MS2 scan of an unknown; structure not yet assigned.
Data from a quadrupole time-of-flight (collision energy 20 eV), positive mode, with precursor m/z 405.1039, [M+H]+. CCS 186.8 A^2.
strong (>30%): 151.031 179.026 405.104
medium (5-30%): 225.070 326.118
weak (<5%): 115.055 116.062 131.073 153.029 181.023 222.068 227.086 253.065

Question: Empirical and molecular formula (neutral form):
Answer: C20H21ClN2O3S
Question: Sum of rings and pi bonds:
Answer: 11
Question: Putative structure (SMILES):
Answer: CS(=O)(=O)N1CCN(C(=O)C2(c3cccc(Cl)c3)CC2)Cc2ccccc21
